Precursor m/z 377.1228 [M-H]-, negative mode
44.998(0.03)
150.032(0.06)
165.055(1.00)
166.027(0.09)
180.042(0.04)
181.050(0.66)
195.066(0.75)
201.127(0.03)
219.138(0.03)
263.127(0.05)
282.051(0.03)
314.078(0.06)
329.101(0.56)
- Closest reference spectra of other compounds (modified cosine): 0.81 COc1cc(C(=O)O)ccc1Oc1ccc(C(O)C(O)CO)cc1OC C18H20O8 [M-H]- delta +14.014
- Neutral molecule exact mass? 378.1315
- So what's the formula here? C19H22O8
- Which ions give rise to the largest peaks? 195.066 C10H11O4-, 181.050 C9H9O4-, 165.055 C9H9O3-
- Identify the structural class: Lignans, neolignans and related compounds
- Enter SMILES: COC(=O)c1ccc(OC(CO)C(O)c2ccc(O)c(OC)c2)c(OC)c1
- Which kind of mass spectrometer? Orbitrap ID-X
- Collision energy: NCE 20
